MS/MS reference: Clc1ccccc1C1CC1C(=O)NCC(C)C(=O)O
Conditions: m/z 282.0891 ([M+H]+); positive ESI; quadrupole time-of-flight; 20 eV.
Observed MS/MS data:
# BIG PEAKS, over 30%
264.0794 [C14H15ClNO2+] 179.0267 [C10H8ClO+] 144.0580
# SMALL PEAKS, up to 5%
208.0532 [C11H11ClNO+] 151.0315 [C9H8Cl+] 143.0502 [C10H7O+] 86.0609 [C4H8NO+]
